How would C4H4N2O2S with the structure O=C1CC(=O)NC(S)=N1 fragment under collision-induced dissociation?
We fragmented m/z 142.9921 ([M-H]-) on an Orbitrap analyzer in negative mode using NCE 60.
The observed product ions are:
41.014 16
57.975 24
65.014 4
75.002 100
